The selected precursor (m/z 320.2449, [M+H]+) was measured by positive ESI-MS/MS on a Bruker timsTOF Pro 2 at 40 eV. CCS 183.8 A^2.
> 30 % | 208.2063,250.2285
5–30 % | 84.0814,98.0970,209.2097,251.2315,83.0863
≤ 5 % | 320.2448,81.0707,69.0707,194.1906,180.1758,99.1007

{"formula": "C17H29N5O", "smiles": "NC(=O)c1ncn(C2CCCN(CCCC3CCCCC3)C2)n1"}
